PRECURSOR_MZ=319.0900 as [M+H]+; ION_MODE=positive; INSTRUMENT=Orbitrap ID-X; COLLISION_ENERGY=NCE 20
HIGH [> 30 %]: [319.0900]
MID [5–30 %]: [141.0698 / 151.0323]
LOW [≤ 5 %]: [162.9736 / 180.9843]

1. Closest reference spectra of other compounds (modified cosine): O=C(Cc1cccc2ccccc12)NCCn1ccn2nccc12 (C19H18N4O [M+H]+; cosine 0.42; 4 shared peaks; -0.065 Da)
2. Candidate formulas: C19H14N2OS (+0.1 ppm), C11H16ClFN6S (-0.8 ppm), C13H17Cl2FN4 (+4.1 ppm), C14H14F4N2S (+4.2 ppm), C10H14N4O8 (+4.9 ppm); 36 CHNOPSFCl formulas within 5 ppm
3. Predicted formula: C19H14N2OS
4. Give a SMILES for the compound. O=C(Cc1cccc2ccccc12)Nc1ccc2scnc2c1
